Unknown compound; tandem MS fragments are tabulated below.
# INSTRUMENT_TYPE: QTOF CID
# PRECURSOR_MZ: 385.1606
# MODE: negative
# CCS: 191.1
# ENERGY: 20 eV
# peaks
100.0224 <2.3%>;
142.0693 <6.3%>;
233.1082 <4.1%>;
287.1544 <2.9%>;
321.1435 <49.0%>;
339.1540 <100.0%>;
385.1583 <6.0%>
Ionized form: [M+HCOO]-. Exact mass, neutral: 340.1621. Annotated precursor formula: C18H26FN2O4S-. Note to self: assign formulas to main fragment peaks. 339.1540 C17H24FN2O2S-; 321.1435 C17H22FN2OS-; 142.0693 C7H12NS-. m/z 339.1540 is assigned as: C17H24FN2O2S-. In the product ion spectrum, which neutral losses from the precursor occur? CH2O2 (formic acid from the adduct) to 339.1540. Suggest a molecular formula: C17H25FN2O2S. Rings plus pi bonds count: 6. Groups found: amide, tertiary amine, benzene ring, aryl fluoride. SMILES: CC(C)(CNC(=O)CCc1cccc(F)c1)N1CCS(=O)CC1.
